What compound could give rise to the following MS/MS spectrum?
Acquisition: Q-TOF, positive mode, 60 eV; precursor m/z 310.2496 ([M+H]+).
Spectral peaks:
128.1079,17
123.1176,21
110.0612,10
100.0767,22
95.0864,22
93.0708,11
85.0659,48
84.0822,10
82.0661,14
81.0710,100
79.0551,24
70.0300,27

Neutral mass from [M+H]+: 310.2496 - 1.0073 = 309.2423 Da.
Within 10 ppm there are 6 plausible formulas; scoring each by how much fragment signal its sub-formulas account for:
C10H31N9S 0.0 ppm, 8%
C17H31N3O2 +2.3 ppm, 100%
C10H28FN9O +7.2 ppm, 30%
C12H29F2N7 -9.5 ppm, 8%
The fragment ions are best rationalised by C17H31N3O2 (delta +2.3 ppm, RDBE 4).
Interpretation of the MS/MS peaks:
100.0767 C5H10NO+, loss of C12H22N2O; methylene-morpholinium
85.0659 C5H9O+, loss of C12H23N3O
81.0710 C6H9+, loss of C11H23N3O2
79.0551 C6H7+, loss of C11H25N3O2
70.0300 C3H4NO+, loss of C14H28N2O
Output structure C1CC2(C1)CN(C(=O)NC1CC(C)(C)NC(C)(C)C1)CCO2, formula C17H31N3O2.
